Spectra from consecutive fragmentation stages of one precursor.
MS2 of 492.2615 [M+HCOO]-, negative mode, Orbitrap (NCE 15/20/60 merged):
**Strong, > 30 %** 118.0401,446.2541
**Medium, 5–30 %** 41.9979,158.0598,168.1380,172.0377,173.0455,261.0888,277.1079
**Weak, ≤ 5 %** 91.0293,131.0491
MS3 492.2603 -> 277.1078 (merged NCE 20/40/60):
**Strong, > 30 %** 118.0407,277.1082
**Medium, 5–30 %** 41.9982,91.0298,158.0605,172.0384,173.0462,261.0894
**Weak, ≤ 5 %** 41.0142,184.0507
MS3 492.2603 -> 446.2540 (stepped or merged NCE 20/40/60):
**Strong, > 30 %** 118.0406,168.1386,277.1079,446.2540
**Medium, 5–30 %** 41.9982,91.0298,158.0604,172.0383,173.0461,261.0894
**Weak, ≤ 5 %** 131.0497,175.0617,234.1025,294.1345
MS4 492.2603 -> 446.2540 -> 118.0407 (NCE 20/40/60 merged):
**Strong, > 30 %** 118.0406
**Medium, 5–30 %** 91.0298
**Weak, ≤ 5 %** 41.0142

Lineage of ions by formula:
C27H34N5O4- -(C11H21NO3)-> C16H13N4O-
C27H34N5O4- -(CH2O2)-> C26H32N5O2- -(C20H28N2O2)-> C6H4N3-
formula: C26H33N5O2
smiles: CC(C)C1CCC(C(=O)NC(Cc2ccccc2)C(=O)NCc2nnc3ccccn23)CC1
